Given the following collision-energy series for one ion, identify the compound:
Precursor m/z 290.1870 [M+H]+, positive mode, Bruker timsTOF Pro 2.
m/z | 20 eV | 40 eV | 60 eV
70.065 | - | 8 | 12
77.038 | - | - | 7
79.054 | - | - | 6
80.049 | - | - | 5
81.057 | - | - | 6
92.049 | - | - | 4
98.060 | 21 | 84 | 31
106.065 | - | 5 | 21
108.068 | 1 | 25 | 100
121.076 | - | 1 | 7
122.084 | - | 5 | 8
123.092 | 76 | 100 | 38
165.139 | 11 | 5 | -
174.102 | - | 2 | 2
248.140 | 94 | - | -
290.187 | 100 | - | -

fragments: 248.140 C13H18N3O2+; 165.139 C10H17N2+; 123.092 C7H11N2+; 106.065 C7H8N+; 98.060 C5H8NO+; 70.065 C4H8N+
formula: C16H23N3O2
name: (2R)-N-{3-[methyl(propan-2-yl)amino]phenyl}-6-oxopiperidine-2-carboxamide
smiles: CC(C)N(C)c1cccc(NC(=O)C2CCCC(=O)N2)c1
